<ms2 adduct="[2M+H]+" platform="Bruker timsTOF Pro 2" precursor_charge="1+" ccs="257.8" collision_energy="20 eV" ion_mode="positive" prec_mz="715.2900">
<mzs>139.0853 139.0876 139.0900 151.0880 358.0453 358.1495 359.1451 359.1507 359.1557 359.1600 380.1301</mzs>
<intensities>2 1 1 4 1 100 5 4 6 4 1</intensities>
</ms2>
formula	C15H18F3N5O2
rdbe	8
smiles	Cc1nn(CC(F)(F)F)cc1C(=O)NCC1CCOC1c1cn[nH]c1
